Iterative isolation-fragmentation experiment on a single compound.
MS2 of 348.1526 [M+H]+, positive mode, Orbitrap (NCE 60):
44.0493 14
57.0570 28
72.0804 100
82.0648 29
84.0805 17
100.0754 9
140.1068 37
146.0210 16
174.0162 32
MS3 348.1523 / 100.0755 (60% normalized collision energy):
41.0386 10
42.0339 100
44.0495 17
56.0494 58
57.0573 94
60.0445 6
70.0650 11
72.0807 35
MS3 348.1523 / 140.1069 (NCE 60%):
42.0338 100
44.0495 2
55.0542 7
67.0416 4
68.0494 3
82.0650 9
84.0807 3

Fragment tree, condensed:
C15H21F3N3O3+, minus C10H11F3N2O2 gives C5H10NO+
C15H21F3N3O3+, minus C7H7F3N2O2 gives C8H14NO+
Which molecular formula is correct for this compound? C15H20F3N3O3. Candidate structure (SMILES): CC1COCC(CO)(CNC(=O)c2ccnc(C(F)(F)F)c2)N1C.
